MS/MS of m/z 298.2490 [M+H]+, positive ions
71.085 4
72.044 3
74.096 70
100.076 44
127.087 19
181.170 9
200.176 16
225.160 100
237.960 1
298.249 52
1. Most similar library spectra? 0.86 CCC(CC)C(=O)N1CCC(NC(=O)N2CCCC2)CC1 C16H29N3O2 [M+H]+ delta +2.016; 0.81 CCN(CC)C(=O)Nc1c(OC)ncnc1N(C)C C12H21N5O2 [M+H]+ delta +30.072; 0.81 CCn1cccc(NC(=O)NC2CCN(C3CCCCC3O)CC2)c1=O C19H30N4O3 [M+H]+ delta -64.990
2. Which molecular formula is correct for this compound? C16H31N3O2
3. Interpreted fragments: 225.160 C12H21N2O2+, 200.176 C10H22N3O+, 127.087 C6H11N2O+, 100.076 C5H10NO+, 74.096 C4H12N+
4. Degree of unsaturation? 3
5. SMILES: CCC(CC)C(=O)N1CCC(NC(=O)N(CC)CC)CC1
6. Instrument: Orbitrap ID-X
7. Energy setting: NCE 15%
